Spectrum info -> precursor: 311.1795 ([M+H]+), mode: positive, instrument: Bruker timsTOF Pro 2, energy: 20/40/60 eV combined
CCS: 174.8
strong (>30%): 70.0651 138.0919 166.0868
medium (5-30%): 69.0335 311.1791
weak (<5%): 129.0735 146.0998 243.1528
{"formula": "C16H26N2O2S", "name": "1-cyclopropanecarbonyl-N-[2-(ethylsulfanyl)cyclopentyl]pyrrolidine-2-carboxamide", "smiles": "C1CCC(C(=O)NC2CCCC2SCC)N1C(=O)C1CC1"}
